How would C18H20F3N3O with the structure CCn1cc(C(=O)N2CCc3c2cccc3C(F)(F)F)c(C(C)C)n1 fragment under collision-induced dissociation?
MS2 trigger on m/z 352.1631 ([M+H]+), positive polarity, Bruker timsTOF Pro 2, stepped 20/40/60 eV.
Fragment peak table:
strong (>30%): 352.1646 [C18H21F3N3O+]
medium (5-30%): 95.0245 123.0557 [C6H7N2O+] 137.0713 [C7H9N2O+] 165.1026 [C9H13N2O+] 166.0467 [C9H6F2N+] 176.0309 [C10H4F2N+] 186.0530 [C9H7F3N+] 196.0372 [C10H5F3N+] 214.0478 [C10H7F3NO+]
weak (<5%): 68.0137 [C3H2NO+] 96.0449 188.0684 [C9H9F3N+] 194.0418 [C10H6F2NO+] 215.0583 310.1167 [C15H15F3N3O+]
